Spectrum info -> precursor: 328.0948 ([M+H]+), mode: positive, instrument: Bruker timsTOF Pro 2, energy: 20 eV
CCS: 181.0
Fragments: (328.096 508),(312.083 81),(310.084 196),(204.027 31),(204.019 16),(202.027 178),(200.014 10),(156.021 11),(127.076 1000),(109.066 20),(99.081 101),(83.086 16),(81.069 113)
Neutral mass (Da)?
327.0874
Which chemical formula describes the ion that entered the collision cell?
C15H19ClNO5+
Annotate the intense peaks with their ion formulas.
310.084 C15H17ClNO4+; 202.027 C8H9ClNO3+; 127.076 C7H11O2+
Which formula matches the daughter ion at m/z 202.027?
C8H9ClNO3+
Losses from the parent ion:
H2O (water) to 310.084
Based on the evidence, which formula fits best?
C15H18ClNO5
Calc. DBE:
7
What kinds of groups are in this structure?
carboxylic acid; amide; benzene ring; aryl chloride
Proposed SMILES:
CC1CC(C(=O)Nc2ccc(OCC(=O)O)c(Cl)c2)CCO1
Putative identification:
2-[2-chloro-4-(2-methyloxane-4-amido)phenoxy]acetic acid
